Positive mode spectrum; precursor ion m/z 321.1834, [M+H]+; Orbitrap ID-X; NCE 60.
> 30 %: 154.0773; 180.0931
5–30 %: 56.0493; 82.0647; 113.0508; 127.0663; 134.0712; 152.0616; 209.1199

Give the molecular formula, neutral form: C15H21FN6O
Output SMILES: Cc1ncnc(N2CCN(Cc3nc(C(C)C)no3)CC2)c1F
